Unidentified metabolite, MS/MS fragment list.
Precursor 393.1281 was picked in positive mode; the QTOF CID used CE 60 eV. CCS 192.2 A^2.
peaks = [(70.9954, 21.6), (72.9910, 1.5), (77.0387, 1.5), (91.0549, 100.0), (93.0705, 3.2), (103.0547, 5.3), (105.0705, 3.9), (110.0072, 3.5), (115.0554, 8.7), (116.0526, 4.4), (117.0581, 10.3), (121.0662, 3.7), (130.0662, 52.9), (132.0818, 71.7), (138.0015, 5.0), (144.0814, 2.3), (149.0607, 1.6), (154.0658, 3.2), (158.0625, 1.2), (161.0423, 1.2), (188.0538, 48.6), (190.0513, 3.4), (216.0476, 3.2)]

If [M+H]+ is correct, the neutral compound is 393.1281 - 1.0073 = 392.1208 Da.
formula_candidates=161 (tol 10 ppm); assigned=C22H20N2O3S; error=+3.5 ppm; rdbe=14
What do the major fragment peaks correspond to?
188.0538 C11H10NS+, loss of C11H11NO3
138.0015 C6H4NOS+, loss of C16H17NO2
132.0818 C9H10N+, loss of C13H11NO3S
130.0662 C9H8N+, loss of C13H13NO3S
117.0581 C8H7N+, loss of C14H14NO3S
115.0554 C9H7+, loss of C13H14N2O3S
105.0705 C8H9+, loss of C14H12N2O3S
103.0547 C8H7+, loss of C14H14N2O3S
91.0549 C7H7+, loss of C15H14N2O3S; benzyl/tropylium
These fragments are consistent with 2-[2-(2-benzyl-1,3-thiazol-4-yl)acetyl]-1,2,3,4-tetrahydroisoquinoline-4-carboxylic acid, C22H20N2O3S (C(C(=O)N1Cc2ccccc2C(C(=O)O)C1)c1csc(Cc2ccccc2)n1).
